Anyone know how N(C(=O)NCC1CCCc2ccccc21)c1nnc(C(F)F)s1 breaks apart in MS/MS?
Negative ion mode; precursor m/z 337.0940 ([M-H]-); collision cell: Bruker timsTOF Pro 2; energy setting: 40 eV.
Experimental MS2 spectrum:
{149.9944, 1.00} [C3H2F2N3S-]
{129.9880, 0.27} [C3HFN3S-]
{72.9869, 0.05}
{81.9759, 0.04}
{74.9711, 0.04}
{228.1139, 0.03}
{108.9800, 0.02}
CCS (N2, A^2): 181.4
